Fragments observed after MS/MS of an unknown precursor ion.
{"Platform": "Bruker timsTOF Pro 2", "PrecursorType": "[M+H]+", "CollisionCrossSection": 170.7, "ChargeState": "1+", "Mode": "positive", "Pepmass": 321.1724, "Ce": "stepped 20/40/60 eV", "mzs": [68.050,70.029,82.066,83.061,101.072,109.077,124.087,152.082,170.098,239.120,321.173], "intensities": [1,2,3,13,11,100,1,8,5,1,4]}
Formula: C16H21FN4O2
Smiles: CC(CNC(=O)NC(C)c1cnn(C)c1)Oc1cccc(F)c1
